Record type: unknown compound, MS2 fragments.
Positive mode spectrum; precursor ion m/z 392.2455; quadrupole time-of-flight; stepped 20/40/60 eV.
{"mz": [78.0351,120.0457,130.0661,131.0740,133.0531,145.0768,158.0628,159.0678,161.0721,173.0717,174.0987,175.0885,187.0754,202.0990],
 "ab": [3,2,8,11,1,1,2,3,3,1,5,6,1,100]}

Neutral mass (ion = [M+H]+): 392.2455 - 1.0073 = 391.2382 Da.
Mass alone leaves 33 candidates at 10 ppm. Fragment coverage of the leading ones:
C20H30FN5O2 -0.3 ppm, 95%
C21H34N3O2P -1.6 ppm, 92%
C23H29N5O +2.6 ppm, 93%
C20H33N5OS -6.0 ppm, 93%
Fragment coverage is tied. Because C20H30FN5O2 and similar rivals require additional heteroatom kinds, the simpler C23H29N5O is chosen (+2.6 ppm; RDBE 12).
Fragment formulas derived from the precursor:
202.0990 C11H12N3O+, loss of C12H18N2
175.0885 C10H11N2O+, loss of C13H19N3
131.0740 C9H9N+, loss of C14H21N4O
130.0661 C9H8N+, loss of C14H22N4O
Match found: C23H29N5O / c1ccncc1Oc1c(CN2CCN(c3cc(C)ccc3C)CC2)c(C)nn1C
